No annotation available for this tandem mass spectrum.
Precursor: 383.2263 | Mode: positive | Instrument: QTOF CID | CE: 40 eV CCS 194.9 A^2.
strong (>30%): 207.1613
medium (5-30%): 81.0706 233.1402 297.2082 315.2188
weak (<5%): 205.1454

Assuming [M+H]+, subtracting the adduct gives 383.2263 - 1.0073 = 382.2190 Da for the neutral.
Formula: C19H28F2N4O2, +2.6 ppm, RDBE 7 (one of 53 candidates at 10 ppm).
Fragment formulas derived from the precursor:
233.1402 C12H17N4O+, loss of C7H12F2O
81.0706 C6H9+, loss of C13H20F2N4O2
Parts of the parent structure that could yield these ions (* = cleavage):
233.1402 *C(=O)N1CCC(c2nnc3n2CCCC3)CC1
81.0706 *C1CCC(*)CC1
It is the C19H28F2N4O2 compound drawn as O=C(C1CCC(OC(F)F)CC1)N1CCC(c2nnc3n2CCCC3)CC1.
